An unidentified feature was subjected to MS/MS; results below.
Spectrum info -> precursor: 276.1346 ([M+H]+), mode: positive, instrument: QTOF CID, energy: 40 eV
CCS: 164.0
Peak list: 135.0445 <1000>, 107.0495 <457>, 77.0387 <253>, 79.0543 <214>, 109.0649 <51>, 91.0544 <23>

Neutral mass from [M+H]+: 276.1346 - 1.0073 = 275.1273 Da.
Only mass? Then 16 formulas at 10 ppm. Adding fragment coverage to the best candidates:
C6H19ClFN7O2 +0.2 ppm, 77%
C14H17N3O3 +1.2 ppm, 100%
C9H18ClN7O +4.3 ppm, 100%
C8H18N7O2P +5.0 ppm, 100%
C12H14FN7 -7.8 ppm, 50%
Result: C14H17N3O3 (+1.2 ppm, RDBE 8). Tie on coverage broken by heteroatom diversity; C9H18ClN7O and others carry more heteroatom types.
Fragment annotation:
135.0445 C8H7O2+, loss of C6H11N3O
109.0649 C7H9O+, loss of C7H9N3O2
107.0495 C7H7O+, loss of C7H11N3O2
79.0543 C6H7+, loss of C8H11N3O3
77.0387 C6H5+, loss of C8H13N3O3; phenyl
Candidate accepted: Cc1nc(C(C)(C)NC(=O)c2ccc(C)c(O)c2)no1, C14H17N3O3.
